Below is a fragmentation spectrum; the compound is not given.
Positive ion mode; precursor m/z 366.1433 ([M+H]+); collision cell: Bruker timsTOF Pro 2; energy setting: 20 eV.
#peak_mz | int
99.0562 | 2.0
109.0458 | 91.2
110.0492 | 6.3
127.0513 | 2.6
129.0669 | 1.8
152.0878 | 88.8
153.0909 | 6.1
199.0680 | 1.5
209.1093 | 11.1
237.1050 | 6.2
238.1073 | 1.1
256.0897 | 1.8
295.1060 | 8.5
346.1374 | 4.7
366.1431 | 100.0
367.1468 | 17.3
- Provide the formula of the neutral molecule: C18H18F3N3O2
- Proposed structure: CN(CC(=O)NCC(=O)Nc1ccc(F)c(F)c1)Cc1ccc(F)cc1
